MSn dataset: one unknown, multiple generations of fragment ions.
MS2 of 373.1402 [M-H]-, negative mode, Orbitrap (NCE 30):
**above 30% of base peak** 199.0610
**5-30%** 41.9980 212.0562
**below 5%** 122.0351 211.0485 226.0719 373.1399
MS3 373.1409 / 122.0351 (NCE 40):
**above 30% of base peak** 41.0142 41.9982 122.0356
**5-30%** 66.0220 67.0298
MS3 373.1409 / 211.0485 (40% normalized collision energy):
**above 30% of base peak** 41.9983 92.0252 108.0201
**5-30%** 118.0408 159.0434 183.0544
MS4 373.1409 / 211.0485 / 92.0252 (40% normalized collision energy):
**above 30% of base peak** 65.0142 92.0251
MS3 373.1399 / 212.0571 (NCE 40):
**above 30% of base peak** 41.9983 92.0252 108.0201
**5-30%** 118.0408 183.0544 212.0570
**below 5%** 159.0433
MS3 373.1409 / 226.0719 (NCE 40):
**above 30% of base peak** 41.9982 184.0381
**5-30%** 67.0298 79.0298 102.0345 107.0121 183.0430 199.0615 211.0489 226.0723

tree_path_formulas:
C20H17N6O2-, minus C15H13N3O gives C5H4N3O-
C20H17N6O2-, minus C10H12NO gives C10H5N5O-, minus C6H3N2O gives C4H2N3-
C20H17N6O2-, minus C10H11NO gives C10H6N5O-
C20H17N6O2-, minus C9H9NO gives C11H8N5O-
Chemical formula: C20H18N6O2. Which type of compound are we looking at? Benzenoids > Benzene and substituted derivatives > Anilides. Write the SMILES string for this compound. Cc1ccc(C)c(NC(=O)Cn2cnc(-c3noc(-c4ccncc4)n3)c2)c1.
